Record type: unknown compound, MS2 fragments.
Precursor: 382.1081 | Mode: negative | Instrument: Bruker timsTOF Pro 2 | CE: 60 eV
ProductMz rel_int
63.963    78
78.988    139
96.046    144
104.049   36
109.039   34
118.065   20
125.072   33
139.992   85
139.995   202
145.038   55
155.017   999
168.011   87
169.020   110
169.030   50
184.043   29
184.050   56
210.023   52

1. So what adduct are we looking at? [M+HCOO]-
2. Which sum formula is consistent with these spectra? C15H19N3O4S
3. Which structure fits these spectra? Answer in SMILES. Cc1noc(C)c1CNC(=O)NCc1ccc(S(C)(=O)=O)cc1
